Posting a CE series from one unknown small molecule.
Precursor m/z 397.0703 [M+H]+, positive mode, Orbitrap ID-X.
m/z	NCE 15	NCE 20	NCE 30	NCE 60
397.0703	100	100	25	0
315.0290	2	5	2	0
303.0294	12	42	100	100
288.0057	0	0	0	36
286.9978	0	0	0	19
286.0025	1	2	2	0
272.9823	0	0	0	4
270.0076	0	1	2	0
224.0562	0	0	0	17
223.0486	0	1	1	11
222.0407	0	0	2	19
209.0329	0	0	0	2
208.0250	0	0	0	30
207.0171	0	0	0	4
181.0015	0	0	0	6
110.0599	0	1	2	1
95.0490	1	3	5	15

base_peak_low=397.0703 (C17H21N2O3S3+); base_peak_high=303.0294 (C11H15N2O2S3+)
- Exercise: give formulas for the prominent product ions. 303.0294 C11H15N2O2S3+, 288.0057 C10H12N2O2S3+, 286.9978 C10H11N2O2S3+, 224.0562 C11H14NS2+, 223.0486 C11H13NS2+, 222.0407 C11H12NS2+, 208.0250 C10H10NS2+, 95.0490 C6H7O+
- Elemental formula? C17H20N2O3S3
- SMILES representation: Cc1ccc(CNS(=O)(=O)c2cc(-c3nc(C(C)(C)C)cs3)cs2)o1
- Putative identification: 4-(4-tert-butyl-1,3-thiazol-2-yl)-N-[(5-methylfuran-2-yl)methyl]thiophene-2-sulfonamide
